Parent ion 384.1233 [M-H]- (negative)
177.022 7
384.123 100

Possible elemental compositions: C19H20ClN5O2 (+0.1 ppm), C24H19NO4 (-2.2 ppm), C13H20F4N5O2P (+3.9 ppm), C16H26ClF2NO3S (+4.1 ppm), C17H25ClN3O3P (-4.2 ppm); 57 CHNOPSFCl formulas within 5 ppm. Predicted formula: C19H20ClN5O2. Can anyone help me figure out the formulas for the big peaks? 177.022 C9H6ClN2-. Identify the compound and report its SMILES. O=C(NC1CC(Cn2ccnc2)CC1O)c1cn[nH]c1-c1ccc(Cl)cc1. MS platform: Orbitrap ID-X. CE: NCE 20%.
